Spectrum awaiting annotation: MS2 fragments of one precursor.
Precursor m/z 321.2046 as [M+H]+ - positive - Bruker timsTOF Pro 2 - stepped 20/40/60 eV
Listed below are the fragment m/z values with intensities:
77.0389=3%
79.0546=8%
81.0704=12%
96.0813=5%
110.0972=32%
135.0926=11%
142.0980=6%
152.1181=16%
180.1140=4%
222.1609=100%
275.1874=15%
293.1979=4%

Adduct [M+H]+ -> M = 321.2046 - 1.0073 = 320.1973 Da
Within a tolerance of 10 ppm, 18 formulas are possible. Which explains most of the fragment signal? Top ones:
C15H24N6O2 +3.9 ppm, 100%
C10H25ClN10 +6.6 ppm, 84%
C10H22F2N10 -7.4 ppm, 94%
Only C15H24N6O2 explains m/z 180.1140, assigning it to C9H14N3O+; C10H22F2N10 does not.
The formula C15H24N6O2 best accounts for the observed fragments, at +3.9 ppm and RDBE 7.
Diagnostic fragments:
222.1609 C12H20N3O+, loss of C3H5N3O
152.1181 C8H14N3+, loss of C7H11N3O2
135.0926 C8H11N2+, loss of C7H14N4O2
110.0972 C7H12N+, loss of C8H13N5O2
81.0704 C6H9+, loss of C9H16N6O2
Bond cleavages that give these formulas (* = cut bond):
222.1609 *C1CCCCC1NCc1noc(C(C)C)n1
152.1181 *c1cn(C2CCCCC2*)nn1
110.0972 *CNC1CCCCC1*
81.0704 *C1CCCCC1*
Final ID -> CC(C)c1nc(CNC2CCCCC2n2cc(CO)nn2)no1 | C15H24N6O2
